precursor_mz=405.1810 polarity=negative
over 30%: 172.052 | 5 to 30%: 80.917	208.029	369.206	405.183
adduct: [M+Cl]-
neutral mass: 370.2117
formula: C19H26N6O2
fragments: 369.206 C19H25N6O2-, 172.052 C9H6N3O-
smiles: CCN1CCN(C2CCN(C(=O)Nc3ccc(C)c4cn[nH]c34)CC2)C1=O
instrument: Orbitrap ID-X
collision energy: NCE 15
